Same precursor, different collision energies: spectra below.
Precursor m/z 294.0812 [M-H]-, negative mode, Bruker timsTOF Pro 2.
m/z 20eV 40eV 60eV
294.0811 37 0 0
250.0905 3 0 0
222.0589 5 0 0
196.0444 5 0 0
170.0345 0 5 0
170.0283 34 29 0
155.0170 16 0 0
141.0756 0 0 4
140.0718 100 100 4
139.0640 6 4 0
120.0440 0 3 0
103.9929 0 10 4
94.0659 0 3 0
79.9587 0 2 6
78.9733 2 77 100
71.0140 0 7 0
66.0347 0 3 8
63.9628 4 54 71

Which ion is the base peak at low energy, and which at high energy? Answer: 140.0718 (C7H10NO2-) and 78.9733 (HNO2S-), respectively.
Base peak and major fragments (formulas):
170.0283 C7H8NO2S-; 155.0170 C7H7O2S-; 140.0718 C7H10NO2-; 103.9929 C3H4O2S-; 78.9733 HNO2S-; 63.9628 O2S-
Chemical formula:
C14H17NO4S
What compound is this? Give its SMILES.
O=C(O)C1CC1C1CC1NS(=O)(=O)Cc1ccccc1
